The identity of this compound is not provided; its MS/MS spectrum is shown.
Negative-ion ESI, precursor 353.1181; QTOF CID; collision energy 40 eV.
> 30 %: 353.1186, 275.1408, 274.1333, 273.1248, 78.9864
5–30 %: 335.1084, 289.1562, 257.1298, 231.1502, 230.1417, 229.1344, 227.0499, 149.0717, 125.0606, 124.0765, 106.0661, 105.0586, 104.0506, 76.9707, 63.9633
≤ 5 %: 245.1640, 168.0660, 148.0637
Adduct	[M-H]-
Neutral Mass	354.1249
Precursor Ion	C16H21N2O5S-
Fragments	275.1408 C15H19N2O3-; 274.1333 C15H18N2O3-; 273.1248 C15H17N2O3-; 231.1502 C14H19N2O-; 229.1344 C14H17N2O-; 105.0586 C7H7N-; 104.0506 C7H6N-; 78.9864 CH3O2S-
Formula	C16H22N2O5S
Rdbe	7
Groups	carboxylic acid, amide, aniline nitrogen, sulfonamide, benzene ring
Smiles	Cc1ccc(C(=O)NC2CCC(C(=O)O)CC2)cc1NS(C)(=O)=O
Name	4-(3-methanesulfonamido-4-methylbenzamido)cyclohexane-1-carboxylic acid
